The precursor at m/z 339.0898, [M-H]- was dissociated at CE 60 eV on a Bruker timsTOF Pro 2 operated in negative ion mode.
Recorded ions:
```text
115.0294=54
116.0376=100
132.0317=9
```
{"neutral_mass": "340.0994", "candidate_formulas": "C11H18ClF5N2O2 (-1.8 ppm), C17H16ClF3N2 (+4.9 ppm), C17H16N4O2S (-6.8 ppm), C11H15F3N4O5 (-7.0 ppm); 87 CHNOPSFCl formulas within 10 ppm", "formula": "C17H16N4O2S", "precursor_ion": "C17H15N4O2S-", "fragments": "116.0376 C7H4N2-, 115.0294 C7H3N2-", "smiles": "Cc1cccc(N(CCC#N)S(=O)(=O)c2c[nH]c3ncccc23)c1"}
